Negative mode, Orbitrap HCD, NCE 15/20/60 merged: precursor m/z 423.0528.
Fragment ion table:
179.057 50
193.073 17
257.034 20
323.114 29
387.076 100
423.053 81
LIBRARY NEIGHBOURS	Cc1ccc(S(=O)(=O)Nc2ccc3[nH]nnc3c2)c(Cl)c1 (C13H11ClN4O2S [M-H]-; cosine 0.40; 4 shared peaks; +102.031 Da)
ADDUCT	[M+Cl]-
NEUTRAL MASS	388.0841
CANDIDATE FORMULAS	C17H16N4O5S (-1.9 ppm), C17H19ClF2N2O2S (+2.6 ppm), C10H18F5N2O6P (+2.9 ppm), C23H14F2N2S (-3.0 ppm), C12H19F3N4O3S2 (-4.3 ppm); 95 CHNOPSFCl formulas within 5 ppm
FORMULA	C17H16N4O5S
PRECURSOR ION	C17H16ClN4O5S-
NEUTRAL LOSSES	ClH (hydrogen chloride) to 387.076
SMILES	Cn1c(=O)c2c(nc(S(C)(=O)=O)n2C)n(CC#Cc2cccc(O)c2)c1=O
